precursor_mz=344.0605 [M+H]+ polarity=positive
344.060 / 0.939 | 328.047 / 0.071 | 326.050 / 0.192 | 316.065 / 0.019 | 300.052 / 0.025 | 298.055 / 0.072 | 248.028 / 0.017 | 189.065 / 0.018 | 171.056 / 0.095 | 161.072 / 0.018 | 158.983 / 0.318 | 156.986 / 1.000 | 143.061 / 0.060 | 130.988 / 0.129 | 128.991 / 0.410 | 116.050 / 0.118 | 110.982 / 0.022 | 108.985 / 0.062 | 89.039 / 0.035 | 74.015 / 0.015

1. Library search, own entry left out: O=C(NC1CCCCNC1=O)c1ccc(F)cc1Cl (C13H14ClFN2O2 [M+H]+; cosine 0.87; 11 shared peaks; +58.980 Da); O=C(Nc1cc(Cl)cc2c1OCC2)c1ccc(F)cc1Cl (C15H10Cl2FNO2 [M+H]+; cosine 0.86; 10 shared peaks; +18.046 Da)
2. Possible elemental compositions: C17H11ClFN3O2 (+2.5 ppm), C7H17ClF2N3O6P (+6.0 ppm), C6H17Cl2F2N7OS (-8.2 ppm); 105 CHNOPSFCl formulas within 10 ppm
3. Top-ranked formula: C17H11ClFN3O2
4. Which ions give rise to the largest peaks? 326.050 C17H10ClFN3O+; 298.055 C16H10ClFN3+; 156.986 C7H3ClFO+; 128.991 C6H3ClF+
5. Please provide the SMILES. O=C(Nc1cccc(Oc2cnccn2)c1)c1cc(Cl)ccc1F
6. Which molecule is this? 5-chloro-2-fluoro-N-[3-(pyrazin-2-yloxy)phenyl]benzamide
7. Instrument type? Bruker timsTOF Pro 2
8. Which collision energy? 20/40/60 eV combined
9. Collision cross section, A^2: 175.3
